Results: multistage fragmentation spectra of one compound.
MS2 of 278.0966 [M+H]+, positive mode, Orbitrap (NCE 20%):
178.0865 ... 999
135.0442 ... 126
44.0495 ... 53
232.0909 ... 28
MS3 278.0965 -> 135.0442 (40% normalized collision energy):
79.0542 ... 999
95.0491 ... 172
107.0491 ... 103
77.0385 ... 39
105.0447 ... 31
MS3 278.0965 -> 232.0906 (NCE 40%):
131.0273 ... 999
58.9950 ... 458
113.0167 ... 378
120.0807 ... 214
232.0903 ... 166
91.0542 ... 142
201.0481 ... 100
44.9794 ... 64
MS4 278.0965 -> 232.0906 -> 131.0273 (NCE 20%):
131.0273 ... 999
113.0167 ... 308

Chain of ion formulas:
C13H16N3O2S+ -(C5H9N3S)-> C8H7O2+
C13H16N3O2S+ -(CH2O2)-> C12H14N3S+
Formula: C13H15N3O2S
Smiles: Cc1nnc(CN(C)C(C(=O)O)c2ccccc2)s1
